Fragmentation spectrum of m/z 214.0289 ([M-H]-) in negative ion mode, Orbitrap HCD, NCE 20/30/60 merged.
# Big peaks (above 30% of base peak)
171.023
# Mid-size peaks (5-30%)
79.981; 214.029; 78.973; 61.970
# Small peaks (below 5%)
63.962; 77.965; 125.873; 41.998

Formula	C7H9N3O3S
Smiles	NC(=O)NS(=O)(=O)c1ccc(N)cc1
Name	Sulfacarbamide
